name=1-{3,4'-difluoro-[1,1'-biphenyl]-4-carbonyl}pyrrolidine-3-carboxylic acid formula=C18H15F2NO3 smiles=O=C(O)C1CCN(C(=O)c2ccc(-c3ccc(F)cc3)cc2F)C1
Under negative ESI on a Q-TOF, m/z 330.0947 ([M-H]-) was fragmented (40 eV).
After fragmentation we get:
#m/z	rel. int.	label
189.052	56	C12H7F2-
169.045	100	C12H6F-
119.029	8
